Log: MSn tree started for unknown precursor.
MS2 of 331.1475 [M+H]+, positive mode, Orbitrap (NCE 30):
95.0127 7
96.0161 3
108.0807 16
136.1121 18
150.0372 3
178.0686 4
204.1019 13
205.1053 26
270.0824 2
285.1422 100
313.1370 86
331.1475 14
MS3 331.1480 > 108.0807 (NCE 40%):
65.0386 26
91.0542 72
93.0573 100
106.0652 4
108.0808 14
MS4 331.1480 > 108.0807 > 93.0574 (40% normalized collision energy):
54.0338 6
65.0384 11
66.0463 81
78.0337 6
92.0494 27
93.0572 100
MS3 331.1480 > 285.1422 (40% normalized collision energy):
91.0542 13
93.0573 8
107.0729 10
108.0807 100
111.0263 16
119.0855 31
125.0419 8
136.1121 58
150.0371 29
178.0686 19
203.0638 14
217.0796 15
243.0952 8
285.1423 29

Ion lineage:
C18H23N2O2S+ -(C11H13NO2S)-> C7H10N+ -(CH3)-> C6H7N+
C18H23N2O2S+ -(CH2O2)-> C17H21N2S+
Q: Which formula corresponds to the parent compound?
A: C18H22N2O2S
Q: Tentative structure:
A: CCCC1CC(C)(c2csc(Nc3ccc(C)cc3)n2)OC1=O
